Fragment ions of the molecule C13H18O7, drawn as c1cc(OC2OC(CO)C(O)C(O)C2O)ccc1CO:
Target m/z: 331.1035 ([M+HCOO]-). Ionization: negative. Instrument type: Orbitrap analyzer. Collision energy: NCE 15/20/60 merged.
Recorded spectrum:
<pre>
peak 44.998 100 CHO2-
peak 123.045 20 C7H7O2-
peak 161.045 3 C6H9O5-
peak 285.096 6 C13H17O7-
peak 331.101 12
</pre>
